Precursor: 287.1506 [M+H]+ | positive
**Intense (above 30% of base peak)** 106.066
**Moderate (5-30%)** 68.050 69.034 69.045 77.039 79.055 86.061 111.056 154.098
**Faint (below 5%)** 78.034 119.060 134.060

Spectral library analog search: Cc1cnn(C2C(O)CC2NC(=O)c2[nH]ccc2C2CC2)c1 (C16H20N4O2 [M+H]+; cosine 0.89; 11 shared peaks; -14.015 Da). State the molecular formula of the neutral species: C15H18N4O2. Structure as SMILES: O=C(NC1CC(O)C1n1cccn1)c1[nH]ccc1C1CC1. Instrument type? Bruker timsTOF Pro 2. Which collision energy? 40 eV. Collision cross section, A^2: 164.4.
